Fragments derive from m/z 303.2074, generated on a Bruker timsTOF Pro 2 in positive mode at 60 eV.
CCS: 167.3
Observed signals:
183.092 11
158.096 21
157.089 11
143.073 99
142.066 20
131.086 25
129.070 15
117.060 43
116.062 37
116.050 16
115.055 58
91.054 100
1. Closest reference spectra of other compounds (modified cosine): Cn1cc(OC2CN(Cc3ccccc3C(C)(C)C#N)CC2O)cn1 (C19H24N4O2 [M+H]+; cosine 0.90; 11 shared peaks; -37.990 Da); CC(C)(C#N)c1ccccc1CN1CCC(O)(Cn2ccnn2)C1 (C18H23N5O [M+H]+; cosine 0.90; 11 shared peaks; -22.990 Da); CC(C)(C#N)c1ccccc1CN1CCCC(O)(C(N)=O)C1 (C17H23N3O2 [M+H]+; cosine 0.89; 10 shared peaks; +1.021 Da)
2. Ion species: [M+H]+
3. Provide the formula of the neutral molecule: C18H26N2O2
4. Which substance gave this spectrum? 2-(2-{[(2S,4S)-4-methoxy-2-(methoxymethyl)pyrrolidin-1-yl]methyl}phenyl)-2-methylpropanenitrile
5. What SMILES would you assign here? COCC1CC(OC)CN1Cc1ccccc1C(C)(C)C#N
